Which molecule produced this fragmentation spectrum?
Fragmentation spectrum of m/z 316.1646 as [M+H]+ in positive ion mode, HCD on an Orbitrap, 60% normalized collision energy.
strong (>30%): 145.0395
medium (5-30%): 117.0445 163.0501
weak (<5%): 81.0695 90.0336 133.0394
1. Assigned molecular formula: C17H21N3O3
2. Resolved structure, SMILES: O=C(c1ccc2cccnn12)N1CCOC2(CCOCC2)CC1
